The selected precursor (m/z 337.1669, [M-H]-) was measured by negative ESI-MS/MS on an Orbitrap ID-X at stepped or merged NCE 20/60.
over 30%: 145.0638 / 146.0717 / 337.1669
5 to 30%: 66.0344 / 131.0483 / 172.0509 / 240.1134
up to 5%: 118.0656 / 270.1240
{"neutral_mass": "338.1743", "precursor_ion": "C19H21N4O2-", "formula": "C19H22N4O2", "smiles": "Cc1nc2ccc(NC(=O)CC3(n4cccc4)CCOCC3)cc2[nH]1"}
